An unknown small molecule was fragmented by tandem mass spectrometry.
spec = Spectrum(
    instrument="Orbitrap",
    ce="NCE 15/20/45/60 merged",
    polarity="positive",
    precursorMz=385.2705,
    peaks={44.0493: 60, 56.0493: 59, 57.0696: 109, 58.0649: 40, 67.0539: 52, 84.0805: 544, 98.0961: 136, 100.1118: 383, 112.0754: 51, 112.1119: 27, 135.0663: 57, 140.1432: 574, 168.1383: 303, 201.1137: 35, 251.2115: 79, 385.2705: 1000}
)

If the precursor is [M+H]+, then M = 385.2705 - 1.0073 = 384.2632 Da.
Mass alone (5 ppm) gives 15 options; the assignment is C21H32N6O, error -1.4 ppm, RDBE 9.
Breaking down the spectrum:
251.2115 C15H27N2O+, loss of C6H6N4
168.1383 C10H18NO+, loss of C11H15N5
140.1432 C9H18N+, loss of C12H15N5O
100.1118 C6H14N+, loss of C15H19N5O
98.0961 C6H12N+, loss of C15H21N5O
84.0805 C5H10N+, loss of C16H23N5O; tetrahydropyridinium (piperidine type)
57.0696 C4H9+, loss of C17H24N6O; butyl cation
56.0493 C3H6N+, loss of C18H27N5O
44.0493 C2H6N+, loss of C19H27N5O
Pieces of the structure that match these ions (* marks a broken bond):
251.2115 *C(CNC(=O)C1CCCN(CC(C)C)C1)C1CC1
168.1383 *C(=O)C1CCCN(CC(C)C)C1
140.1432 *C1CCCN(CC(C)C)C1
57.0696 *CC(C)C
Solution: N-[2-cyclopropyl-2-({pyrrolo[2,1-f][1,2,4]triazin-4-yl}amino)ethyl]-1-(2-methylpropyl)piperidine-3-carboxamide (C21H32N6O), SMILES C(NC(=O)C1CCCN(CC(C)C)C1)C(Nc1ncnn2cccc12)C1CC1.
